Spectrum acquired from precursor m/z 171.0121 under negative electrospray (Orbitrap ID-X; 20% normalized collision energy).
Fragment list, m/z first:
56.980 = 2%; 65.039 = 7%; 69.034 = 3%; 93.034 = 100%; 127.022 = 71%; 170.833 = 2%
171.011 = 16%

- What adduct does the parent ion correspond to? [M-H]-
- Monoisotopic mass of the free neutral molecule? 172.0194
- Which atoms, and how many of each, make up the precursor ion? C7H7O3S-
- Propose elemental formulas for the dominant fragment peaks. 127.022 C6H7OS-
- Fragment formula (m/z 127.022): C6H7OS-
- What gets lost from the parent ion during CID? CO2 (carbon dioxide) to 127.022
- Top-ranked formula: C7H8O3S
- Calc. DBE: 4
- What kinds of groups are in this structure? carboxylic acid; alcohol; thiophene
- Proposed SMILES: Cc1ccc(C(O)C(=O)O)s1
